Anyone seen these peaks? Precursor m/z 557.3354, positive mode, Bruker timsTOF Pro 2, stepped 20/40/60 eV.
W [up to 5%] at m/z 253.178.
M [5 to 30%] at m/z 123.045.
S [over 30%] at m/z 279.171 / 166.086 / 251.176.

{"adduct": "[2M+H]+", "formula": "C15H22N2O3", "groups": "amide; lactam; piperazine; furan", "smiles": "CCc1occc1C(=O)N1CCNC(=O)C1CC(C)C"}
